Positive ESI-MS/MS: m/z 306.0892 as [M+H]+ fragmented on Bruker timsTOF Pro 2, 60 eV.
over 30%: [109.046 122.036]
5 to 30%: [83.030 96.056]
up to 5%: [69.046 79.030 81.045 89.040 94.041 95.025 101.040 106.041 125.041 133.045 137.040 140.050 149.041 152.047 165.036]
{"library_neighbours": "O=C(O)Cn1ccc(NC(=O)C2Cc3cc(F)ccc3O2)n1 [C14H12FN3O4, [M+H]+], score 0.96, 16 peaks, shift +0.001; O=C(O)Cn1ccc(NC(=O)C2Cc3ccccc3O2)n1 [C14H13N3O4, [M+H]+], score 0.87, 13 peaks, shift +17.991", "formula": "C14H12FN3O4", "fragments": "109.046 C7H6F+; 83.030 C5H4F+", "groups": "carboxylic acid, amide, benzene ring, pyrazole, aryl fluoride", "smiles": "O=C(O)Cn1ccc(NC(=O)C2Cc3cccc(F)c3O2)n1"}
